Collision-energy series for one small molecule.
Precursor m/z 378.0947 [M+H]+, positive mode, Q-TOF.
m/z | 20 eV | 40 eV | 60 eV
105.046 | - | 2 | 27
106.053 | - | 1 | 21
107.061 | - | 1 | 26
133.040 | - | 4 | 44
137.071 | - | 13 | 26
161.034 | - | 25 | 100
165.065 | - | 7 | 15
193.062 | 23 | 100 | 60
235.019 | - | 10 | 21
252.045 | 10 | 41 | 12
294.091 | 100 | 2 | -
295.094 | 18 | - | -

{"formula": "C17H19N3O3S2", "smiles": "C(C)CSc1nc2c(c(=O)[nH]1)C(c1cccs1)C(C(=O)OC)=C(C)N2"}
